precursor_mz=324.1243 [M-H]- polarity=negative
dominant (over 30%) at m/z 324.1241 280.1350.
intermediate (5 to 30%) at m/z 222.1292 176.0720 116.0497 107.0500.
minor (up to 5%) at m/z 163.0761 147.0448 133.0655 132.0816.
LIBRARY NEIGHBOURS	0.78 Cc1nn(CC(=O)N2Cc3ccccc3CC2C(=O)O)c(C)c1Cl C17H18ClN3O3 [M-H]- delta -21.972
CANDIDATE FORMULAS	C19H19NO4 (+0.5 ppm), C17H21F2NOS (+1.2 ppm), C12H25ClN3O3P (-1.9 ppm); 46 CHNOPSFCl formulas within 10 ppm
FORMULA	C19H19NO4
FRAGMENTS	280.1350 C18H18NO2-, 222.1292 C16H16N-, 176.0720 C10H10NO2-, 132.0816 C9H10N-, 116.0497 C8H6N-, 107.0500 C7H7O-
RDBE	11
NAME	2-{1-[2-(3-methylphenoxy)acetyl]-2,3-dihydro-1H-indol-3-yl}acetic acid
SMILES	Cc1cccc(OCC(=O)N2CC(CC(=O)O)c3ccccc32)c1
INSTRUMENT	Bruker timsTOF Pro 2
COLLISION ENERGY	20 eV
CCS	180.8
